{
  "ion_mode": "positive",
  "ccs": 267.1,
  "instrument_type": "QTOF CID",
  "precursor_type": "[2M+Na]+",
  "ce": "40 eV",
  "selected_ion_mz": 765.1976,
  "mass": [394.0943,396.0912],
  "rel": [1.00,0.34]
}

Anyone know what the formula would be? C19H18ClN3O3.
